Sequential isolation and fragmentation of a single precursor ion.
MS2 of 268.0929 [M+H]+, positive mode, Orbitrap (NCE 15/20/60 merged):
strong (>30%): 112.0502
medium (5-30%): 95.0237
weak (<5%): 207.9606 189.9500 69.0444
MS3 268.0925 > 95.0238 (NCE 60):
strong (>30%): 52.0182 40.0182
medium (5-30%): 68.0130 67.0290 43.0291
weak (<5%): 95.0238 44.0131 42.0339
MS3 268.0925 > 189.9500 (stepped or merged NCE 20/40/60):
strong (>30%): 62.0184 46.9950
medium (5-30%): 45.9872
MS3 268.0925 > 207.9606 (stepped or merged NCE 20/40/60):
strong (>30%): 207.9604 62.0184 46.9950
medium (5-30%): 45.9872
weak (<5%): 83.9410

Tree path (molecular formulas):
C11H14N3O5+ -(C7H11NO4)-> C4H3N2O+
Formula: C11H13N3O5
Smiles: C#CC1(O)C(CO)OC(n2ccc(N)nc2=O)C1O
Name: ethynylcytidine
